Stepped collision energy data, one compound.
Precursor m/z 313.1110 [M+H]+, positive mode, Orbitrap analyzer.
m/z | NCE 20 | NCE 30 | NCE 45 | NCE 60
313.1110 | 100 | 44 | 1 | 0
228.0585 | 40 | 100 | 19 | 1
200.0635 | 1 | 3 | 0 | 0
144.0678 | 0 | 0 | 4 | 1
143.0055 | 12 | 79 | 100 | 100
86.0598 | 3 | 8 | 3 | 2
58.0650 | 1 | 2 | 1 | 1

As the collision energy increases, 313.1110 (C15H19ClFN2O2+) gives way to 143.0055 (C7H5ClF+) as the dominant ion.
1. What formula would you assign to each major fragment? 228.0585 C11H12ClFNO+; 143.0055 C7H5ClF+
2. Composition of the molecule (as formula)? C15H18ClFN2O2
3. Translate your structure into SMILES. O=C(NC1CC1)C1CN(Cc2c(F)cccc2Cl)CCO1
